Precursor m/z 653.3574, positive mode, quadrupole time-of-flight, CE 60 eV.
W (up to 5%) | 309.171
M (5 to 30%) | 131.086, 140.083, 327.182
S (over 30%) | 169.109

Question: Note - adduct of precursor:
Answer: [2M+H]+
Question: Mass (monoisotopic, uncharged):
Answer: 326.1743
Question: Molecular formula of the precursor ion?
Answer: C36H45N8O4+
Question: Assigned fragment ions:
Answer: 327.182 C18H23N4O2+, 169.109 C7H13N4O+, 131.086 C10H11+
Question: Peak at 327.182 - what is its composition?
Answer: C18H23N4O2+
Question: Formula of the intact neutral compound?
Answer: C18H22N4O2
Question: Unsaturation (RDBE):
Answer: 10
Question: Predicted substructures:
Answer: amide, benzene ring, piperidine
Question: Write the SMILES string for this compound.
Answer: C1(c2nc(=O)[nH][nH]2)CCCN(C(=O)Cc2cccc(C3CC3)c2)C1
Question: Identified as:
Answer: 5-{1-[2-(3-cyclopropylphenyl)acetyl]piperidin-3-yl}-2,3-dihydro-1H-1,2,4-triazol-3-one
